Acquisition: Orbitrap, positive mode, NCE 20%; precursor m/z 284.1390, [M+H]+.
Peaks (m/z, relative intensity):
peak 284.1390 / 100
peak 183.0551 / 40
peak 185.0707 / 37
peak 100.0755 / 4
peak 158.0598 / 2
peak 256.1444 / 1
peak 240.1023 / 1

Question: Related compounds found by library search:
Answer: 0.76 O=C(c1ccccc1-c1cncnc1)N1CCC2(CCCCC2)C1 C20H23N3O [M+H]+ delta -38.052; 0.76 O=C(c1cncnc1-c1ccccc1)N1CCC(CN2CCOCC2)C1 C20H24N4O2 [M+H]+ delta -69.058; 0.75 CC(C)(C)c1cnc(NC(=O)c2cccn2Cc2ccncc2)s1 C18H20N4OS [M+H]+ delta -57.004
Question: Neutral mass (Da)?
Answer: 283.1321
Question: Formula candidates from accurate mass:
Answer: C8H21N5O4S (+1.1 ppm), C16H17N3O2 (-1.2 ppm), C11H18ClN7 (+1.8 ppm), C11H20F3N3S (-4.5 ppm), C10H23Cl2N5 (-4.7 ppm); 11 CHNOPSFCl formulas within 5 ppm
Question: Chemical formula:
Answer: C16H17N3O2
Question: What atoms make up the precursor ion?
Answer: C16H18N3O2+
Question: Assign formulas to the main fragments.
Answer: 185.0707 C11H9N2O+, 183.0551 C11H7N2O+, 100.0755 C5H10NO+
Question: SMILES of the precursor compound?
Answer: c1ccccc1-c1ncncc1C(=O)N1CCOC(C)C1
